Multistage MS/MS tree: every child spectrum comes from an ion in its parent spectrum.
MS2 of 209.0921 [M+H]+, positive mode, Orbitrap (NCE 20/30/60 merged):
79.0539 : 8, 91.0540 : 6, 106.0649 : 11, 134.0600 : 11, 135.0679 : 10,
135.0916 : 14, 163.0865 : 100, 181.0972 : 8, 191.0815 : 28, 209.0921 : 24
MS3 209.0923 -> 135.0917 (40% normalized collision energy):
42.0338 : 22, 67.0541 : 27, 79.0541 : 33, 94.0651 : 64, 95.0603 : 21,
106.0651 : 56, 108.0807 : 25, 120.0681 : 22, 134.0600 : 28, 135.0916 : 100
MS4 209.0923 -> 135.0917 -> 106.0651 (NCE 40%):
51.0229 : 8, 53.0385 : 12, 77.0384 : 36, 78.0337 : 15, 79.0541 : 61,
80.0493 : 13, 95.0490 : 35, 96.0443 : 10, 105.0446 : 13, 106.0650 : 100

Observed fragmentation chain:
C10H13N2O3+ -(C2H2O3)-> C8H11N2+ -(CH3N)-> C7H8N+
1. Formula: C10H12N2O3
2. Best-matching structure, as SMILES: C(=O)(O)Cn1ncc2c(c1=O)CCCC2
